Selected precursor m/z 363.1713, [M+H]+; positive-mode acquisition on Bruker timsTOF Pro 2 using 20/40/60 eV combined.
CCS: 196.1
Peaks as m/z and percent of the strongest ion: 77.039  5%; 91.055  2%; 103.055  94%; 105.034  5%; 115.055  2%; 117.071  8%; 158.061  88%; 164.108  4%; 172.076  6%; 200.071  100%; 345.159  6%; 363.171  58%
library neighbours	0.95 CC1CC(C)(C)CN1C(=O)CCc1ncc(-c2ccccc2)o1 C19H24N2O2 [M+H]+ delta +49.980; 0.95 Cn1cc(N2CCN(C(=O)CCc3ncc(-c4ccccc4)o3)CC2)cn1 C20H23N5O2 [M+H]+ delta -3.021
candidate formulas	C19H23FN2O4 (-0.4 ppm), C22H22N2O3 (+2.7 ppm), C18H28ClFO4 (-5.5 ppm), C9H22ClF3N10 (-8.1 ppm); 75 CHNOPSFCl formulas within 10 ppm
formula	C22H22N2O3
precursor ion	C22H23N2O3+
fragments	200.071 C12H10NO2+, 172.076 C11H10NO+, 158.061 C10H8NO+, 117.071 C9H9+, 103.055 C8H7+
diagnostic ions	91.055 = benzyl/tropylium; 77.039 = phenyl
smiles	O=C(CCc1ncc(-c2ccccc2)o1)N1CCOC(c2ccccc2)C1
